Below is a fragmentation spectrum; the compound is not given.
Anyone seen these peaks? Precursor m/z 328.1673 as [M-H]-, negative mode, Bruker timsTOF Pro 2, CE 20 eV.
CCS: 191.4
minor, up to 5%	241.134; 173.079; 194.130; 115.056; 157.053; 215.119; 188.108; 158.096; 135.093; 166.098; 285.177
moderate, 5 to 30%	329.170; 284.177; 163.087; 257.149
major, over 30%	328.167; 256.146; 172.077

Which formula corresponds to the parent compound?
C18H23N3O3
Structure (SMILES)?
CCn1cc(C(=O)N(C)Cc2ccc(C(=O)O)cc2)c(C(C)C)n1
